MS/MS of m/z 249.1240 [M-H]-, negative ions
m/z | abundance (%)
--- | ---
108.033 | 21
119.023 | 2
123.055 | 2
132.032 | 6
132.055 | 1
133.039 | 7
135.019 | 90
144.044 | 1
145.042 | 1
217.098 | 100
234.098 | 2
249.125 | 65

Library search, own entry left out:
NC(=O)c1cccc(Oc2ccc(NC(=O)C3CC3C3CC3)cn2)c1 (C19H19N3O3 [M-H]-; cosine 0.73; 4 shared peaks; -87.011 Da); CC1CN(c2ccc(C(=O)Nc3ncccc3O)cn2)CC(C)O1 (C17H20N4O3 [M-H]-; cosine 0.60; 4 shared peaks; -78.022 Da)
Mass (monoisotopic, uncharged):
250.1317
Candidate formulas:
C13H18N2O3 (-1.9 ppm), C13H21ClF2 (+5.2 ppm), C9H14N8O (+8.9 ppm), C12H23ClO3 (-9.2 ppm); 10 CHNOPSFCl formulas within 10 ppm
Best-fit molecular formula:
C13H18N2O3
Proposed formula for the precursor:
C13H17N2O3-
Structural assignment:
COc1ccncc1NC(=O)CCC1CCOC1
Compound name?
N-(4-methoxypyridin-3-yl)-3-(oxolan-3-yl)propanamide
Instrument:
Bruker timsTOF Pro 2
Energy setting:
stepped 20/40/60 eV
